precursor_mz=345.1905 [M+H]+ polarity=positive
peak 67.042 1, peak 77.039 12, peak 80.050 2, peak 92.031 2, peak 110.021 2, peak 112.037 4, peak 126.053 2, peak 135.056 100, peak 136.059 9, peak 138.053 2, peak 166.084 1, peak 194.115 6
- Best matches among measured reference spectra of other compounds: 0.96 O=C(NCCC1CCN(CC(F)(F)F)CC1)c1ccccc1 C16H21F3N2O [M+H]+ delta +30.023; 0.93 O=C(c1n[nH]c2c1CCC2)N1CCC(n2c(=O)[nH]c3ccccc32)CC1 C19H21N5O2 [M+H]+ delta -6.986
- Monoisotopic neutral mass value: 344.1824
- Give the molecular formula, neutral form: C16H23F3N4O
- Annotate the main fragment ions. 194.115 C9H15F3N+, 135.056 C7H7N2O+, 112.037 C3H5F3N+, 77.039 C6H5+
- Proposed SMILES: O=C(NCCC1CCN(CC(F)(F)F)CC1)c1n[nH]c2c1CCC2
- Which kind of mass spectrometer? Bruker timsTOF Pro 2
- CE: 60 eV
- CCS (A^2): 174.6
